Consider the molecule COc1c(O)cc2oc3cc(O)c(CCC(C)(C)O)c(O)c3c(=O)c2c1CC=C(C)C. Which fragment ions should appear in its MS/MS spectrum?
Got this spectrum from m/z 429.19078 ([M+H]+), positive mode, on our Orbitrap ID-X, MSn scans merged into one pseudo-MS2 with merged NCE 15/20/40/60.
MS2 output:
228.04171	46	C13H8O4+
243.06513	28	C14H11O4+
255.02866	30	C14H7O5+
256.03649	88	C14H8O5+
257.04426	53	C14H9O5+
271.06019	116	C15H11O5+
272.06803	79	C15H12O5+
277.08610	24	C18H13O3+
284.03169	179	C15H8O6+
285.03937	47	C15H9O6+
293.04457	34	C17H9O5+
297.03940	110	C16H9O6+
299.05503	333	C16H11O6+
307.06019	85	C18H11O5+
311.05504	42	C17H11O6+
322.08346	83	C19H14O5+
325.07063	61	C18H13O6+
337.10688	103	C20H17O5+
355.11720	999	C20H19O6+
411.17981	611	C24H27O6+
